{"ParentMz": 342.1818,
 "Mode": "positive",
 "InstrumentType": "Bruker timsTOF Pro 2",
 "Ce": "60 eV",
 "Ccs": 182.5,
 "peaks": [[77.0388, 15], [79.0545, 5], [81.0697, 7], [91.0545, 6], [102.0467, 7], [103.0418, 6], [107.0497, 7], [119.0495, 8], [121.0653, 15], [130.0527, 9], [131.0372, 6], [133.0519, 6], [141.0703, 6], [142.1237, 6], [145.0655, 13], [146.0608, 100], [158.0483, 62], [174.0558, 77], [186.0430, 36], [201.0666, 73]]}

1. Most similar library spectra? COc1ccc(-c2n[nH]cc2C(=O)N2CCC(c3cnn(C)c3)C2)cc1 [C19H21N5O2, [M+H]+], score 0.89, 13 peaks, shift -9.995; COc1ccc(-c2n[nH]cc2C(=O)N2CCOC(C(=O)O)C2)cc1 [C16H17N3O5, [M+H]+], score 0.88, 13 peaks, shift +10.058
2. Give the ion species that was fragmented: [M+H]+
3. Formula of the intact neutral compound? C19H23N3O3
4. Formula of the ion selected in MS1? C19H24N3O3+
5. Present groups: amide, methoxy, benzene ring, morpholine, pyrazole
6. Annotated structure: C1CCC2OCCN(C(=O)c3c[nH]nc3-c3ccc(OC)cc3)C2C1
